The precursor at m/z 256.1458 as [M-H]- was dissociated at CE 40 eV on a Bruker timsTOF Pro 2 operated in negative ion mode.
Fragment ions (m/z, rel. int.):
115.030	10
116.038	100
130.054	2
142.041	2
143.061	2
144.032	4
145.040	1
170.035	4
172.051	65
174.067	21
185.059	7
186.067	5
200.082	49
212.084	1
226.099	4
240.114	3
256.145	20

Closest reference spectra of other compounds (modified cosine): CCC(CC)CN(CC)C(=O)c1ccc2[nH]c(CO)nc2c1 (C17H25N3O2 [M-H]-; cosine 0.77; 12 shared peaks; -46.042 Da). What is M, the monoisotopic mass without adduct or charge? 257.1528. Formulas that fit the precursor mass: C7H21ClFN7 (-0.1 ppm), C15H19N3O (+1.0 ppm), C13H24NO2P (-5.4 ppm), C10H19F4N3 (+6.1 ppm); 8 CHNOPSFCl formulas within 10 ppm. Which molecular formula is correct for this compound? C15H19N3O. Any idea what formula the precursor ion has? C15H18N3O-. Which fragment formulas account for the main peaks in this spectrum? 226.099 C13H12N3O-; 200.082 C11H10N3O-; 186.067 C10H8N3O-; 185.059 C10H7N3O-; 174.067 C9H8N3O-; 172.051 C9H6N3O-; 116.038 C7H4N2-; 115.030 C7H3N2-. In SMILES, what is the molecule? CC(N(C)C(=O)c1ccc2[nH]cnc2c1)C1(C)CC1.
